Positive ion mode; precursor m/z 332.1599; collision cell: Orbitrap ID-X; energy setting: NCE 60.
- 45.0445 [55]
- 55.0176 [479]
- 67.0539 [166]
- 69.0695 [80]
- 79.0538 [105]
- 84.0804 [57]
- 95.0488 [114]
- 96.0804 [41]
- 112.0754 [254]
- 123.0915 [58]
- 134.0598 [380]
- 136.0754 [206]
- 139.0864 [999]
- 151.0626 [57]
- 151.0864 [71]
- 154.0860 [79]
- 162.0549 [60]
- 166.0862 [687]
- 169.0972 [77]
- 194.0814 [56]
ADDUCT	[M+H]+
NEUTRAL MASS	331.1532
FORMULA	C17H21N3O4
FRAGMENTS	166.0862 C9H12NO2+; 139.0864 C7H11N2O+; 136.0754 C8H10NO+; 134.0598 C8H8NO+; 112.0754 C6H10NO+
SMILES	COc1cc(NC(=O)Cn2cnc(C(C)C)cc2=O)cc(OC)c1
